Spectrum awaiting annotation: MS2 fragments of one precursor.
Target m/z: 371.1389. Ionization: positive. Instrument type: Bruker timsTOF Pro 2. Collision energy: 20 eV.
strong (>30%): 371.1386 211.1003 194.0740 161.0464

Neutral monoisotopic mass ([M+H]+): 371.1389 - 1.0073 = 370.1316 Da
Searched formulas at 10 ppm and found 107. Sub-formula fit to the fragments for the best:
C15H19F5N2O3 +0.1 ppm, 100%
C23H18N2O3 -0.3 ppm, 100%
C13H16F2N8O3 +0.8 ppm, 100%
C10H21Cl2FN10 +1.2 ppm, 100%
C18H19ClN6O +2.0 ppm, 100%
Fragment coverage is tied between C18H19ClN6O and C23H18N2O3; the assignment is C18H19ClN6O (+2.0 ppm, RDBE 12).
With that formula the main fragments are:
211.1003 C11H16ClN2+, loss of C7H4N4O
194.0740 C11H13ClN+, loss of C7H7N5O
161.0464 C7H5N4O+, loss of C11H15ClN2
Bond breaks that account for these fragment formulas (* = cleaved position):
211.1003 *NC1CCCN(c2ccccc2Cl)C1
194.0740 *C1CCCN(c2ccccc2Cl)C1
161.0464 *C(=O)Nc1nc2ccccn2n1
ID: O=C(Nc1nc2ccccn2n1)NC1CCCN(c2ccccc2Cl)C1  FORMULA: C18H19ClN6O
